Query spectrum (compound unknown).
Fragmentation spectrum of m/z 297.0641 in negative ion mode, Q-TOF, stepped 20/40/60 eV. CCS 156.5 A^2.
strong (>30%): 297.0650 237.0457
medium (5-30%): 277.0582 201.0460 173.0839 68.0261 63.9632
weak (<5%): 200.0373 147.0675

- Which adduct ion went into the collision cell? [M-H]-
- Assigned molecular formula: C9H13F3N4O2S
- Present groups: sulfonamide, trifluoromethyl
- SMILES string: CC(C(F)(F)F)S(=O)(=O)NC1CCCn2ncnc21
